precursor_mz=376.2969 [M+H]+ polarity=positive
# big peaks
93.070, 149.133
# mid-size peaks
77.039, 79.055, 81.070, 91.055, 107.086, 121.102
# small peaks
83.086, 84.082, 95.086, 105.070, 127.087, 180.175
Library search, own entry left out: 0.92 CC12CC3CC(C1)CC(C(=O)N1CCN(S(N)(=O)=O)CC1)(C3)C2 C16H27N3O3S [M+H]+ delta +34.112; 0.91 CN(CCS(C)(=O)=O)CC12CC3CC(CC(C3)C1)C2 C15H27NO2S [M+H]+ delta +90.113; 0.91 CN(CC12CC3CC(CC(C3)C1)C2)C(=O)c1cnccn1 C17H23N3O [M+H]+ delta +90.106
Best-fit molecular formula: C22H37N3O2
Any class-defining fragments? 84.082 = tetrahydropyridinium (piperidine type)
Translate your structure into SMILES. CC(C)C(=O)N1CCC(NC(=O)N(C)CC23CC4CC(CC(C4)C2)C3)CC1
Which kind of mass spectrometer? Bruker timsTOF Pro 2
Which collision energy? 60 eV
Collision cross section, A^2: 193.6
